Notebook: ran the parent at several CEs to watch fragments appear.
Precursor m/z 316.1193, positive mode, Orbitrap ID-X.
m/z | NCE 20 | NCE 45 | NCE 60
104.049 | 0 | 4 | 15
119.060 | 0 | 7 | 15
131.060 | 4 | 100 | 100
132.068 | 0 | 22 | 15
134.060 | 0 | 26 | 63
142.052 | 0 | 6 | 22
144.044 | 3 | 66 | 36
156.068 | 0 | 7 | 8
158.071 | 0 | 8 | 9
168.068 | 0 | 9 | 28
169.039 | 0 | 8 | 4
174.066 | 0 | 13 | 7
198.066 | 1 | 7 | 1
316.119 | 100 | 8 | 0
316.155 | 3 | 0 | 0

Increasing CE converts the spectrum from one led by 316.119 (C18H14N5O+) to one led by 131.060 (C8H7N2+).
Precursor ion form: [M+H]+
Assigned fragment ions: 132.068 C8H8N2+; 131.060 C8H7N2+; 119.060 C7H7N2+
Formula: C18H13N5O
Candidate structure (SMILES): c1cc2cccc(-c3nc(Cn4cnc5ccccc54)no3)c2[nH]1
